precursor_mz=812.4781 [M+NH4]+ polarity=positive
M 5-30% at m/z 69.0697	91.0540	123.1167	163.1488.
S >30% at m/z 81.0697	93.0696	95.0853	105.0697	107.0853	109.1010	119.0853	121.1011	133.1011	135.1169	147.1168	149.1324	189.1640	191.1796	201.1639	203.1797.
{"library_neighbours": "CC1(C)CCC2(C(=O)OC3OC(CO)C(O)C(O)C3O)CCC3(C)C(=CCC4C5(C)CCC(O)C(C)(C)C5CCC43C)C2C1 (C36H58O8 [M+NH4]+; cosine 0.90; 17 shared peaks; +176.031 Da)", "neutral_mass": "794.4453", "formula": "C42H66O14", "precursor_ion": "C42H70NO14+", "fragments": "203.1797 C15H23+, 121.1011 C9H13+, 109.1010 C8H13+, 107.0853 C8H11+, 95.0853 C7H11+", "np_class": "Terpenoids > Triterpenoids > Oleanane triterpenoids", "smiles": "O(C(=O)C12CCC(C)(C)CC1C1=CCC3C4(C)CCC(OC5OC(C(=O)O)C(O)C(O)C5O)C(C)(C)C4CCC3(C)C1(C)CC2)C1OC(CO)C(O)C(O)C1O", "name": "Wedelin", "reported_from": "Panax japonicus, Chenopodium quinoa, Panax stipuleanatus, among others", "instrument": "Orbitrap ID-X", "collision_energy": "NCE 60%"}
